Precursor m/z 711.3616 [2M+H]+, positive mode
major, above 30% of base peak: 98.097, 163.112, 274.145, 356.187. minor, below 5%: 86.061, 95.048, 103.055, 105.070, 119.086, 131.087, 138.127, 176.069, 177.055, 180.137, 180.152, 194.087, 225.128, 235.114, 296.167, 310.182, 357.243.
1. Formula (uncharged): C21H25NO4
2. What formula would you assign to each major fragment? 356.187 C21H26NO4+; 274.145 C16H20NO3+; 163.112 C11H15O+; 138.127 C9H16N+; 98.097 C6H12N+
3. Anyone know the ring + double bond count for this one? 10
4. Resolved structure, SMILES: Cc1ccc(C2CCCCCN2C(=O)CCc2ccc(C(=O)O)cc2)o1
5. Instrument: Bruker timsTOF Pro 2
6. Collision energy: 20/40/60 eV combined
7. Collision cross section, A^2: 264.1
